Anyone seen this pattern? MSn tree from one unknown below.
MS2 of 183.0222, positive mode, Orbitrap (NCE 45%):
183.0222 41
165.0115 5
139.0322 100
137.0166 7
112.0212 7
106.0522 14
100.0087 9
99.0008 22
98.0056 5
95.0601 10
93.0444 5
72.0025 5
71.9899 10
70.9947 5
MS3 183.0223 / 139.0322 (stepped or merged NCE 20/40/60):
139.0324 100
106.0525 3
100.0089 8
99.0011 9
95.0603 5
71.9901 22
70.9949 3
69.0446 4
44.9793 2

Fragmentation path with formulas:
C7H7N2O2S+, minus CO2 gives C6H7N2S+
Q: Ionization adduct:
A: [M+H]+
Q: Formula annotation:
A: C7H6N2O2S
Q: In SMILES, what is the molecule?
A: Cc1csc2ncc(C(=O)O)n12
